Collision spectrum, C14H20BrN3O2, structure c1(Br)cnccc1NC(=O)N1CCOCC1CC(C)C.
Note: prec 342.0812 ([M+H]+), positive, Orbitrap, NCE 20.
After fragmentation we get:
strong (>30%): 144.138 198.950 342.081
medium (5-30%): 83.085 114.055
weak (<5%): 55.054 173.955
